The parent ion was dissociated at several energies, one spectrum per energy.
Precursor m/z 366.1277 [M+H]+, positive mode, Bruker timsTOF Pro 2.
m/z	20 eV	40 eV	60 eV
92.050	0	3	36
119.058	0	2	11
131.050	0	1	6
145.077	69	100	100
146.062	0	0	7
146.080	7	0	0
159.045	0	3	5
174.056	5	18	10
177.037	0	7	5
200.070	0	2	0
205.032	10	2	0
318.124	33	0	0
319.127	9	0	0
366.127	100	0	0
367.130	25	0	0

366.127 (C20H20N3O2S+) dominates at low energy and 145.077 (C9H9N2+) at high energy.
{"fragments": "318.124 C19H16N3O2+, 174.056 C10H8NO2+, 145.077 C9H9N2+", "formula": "C20H19N3O2S", "smiles": "[nH]1c(C(C)NC(=O)c2oc3ccccc3c2CSC)nc2ccccc12"}
